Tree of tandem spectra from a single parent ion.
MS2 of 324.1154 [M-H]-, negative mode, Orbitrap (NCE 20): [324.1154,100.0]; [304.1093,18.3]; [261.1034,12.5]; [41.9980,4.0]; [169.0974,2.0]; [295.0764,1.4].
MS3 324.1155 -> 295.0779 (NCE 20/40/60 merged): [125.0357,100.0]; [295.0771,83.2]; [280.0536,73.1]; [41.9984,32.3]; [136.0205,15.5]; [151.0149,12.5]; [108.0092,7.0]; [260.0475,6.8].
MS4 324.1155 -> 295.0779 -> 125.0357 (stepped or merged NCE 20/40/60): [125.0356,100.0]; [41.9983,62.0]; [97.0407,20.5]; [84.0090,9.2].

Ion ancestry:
C15H16F2N3O3- -(C2H5)-> C13H11F2N3O3- -(C8H6F2NO)-> C5H5N2O2-
Formula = C15H17F2N3O3
Smiles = CCC1(CC)NC(=O)N(CC(=O)Nc2ccc(F)cc2F)C1=O
Name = 2-(4,4-diethyl-2,5-dioxoimidazolidin-1-yl)-N-(2,4-difluorophenyl)acetamide
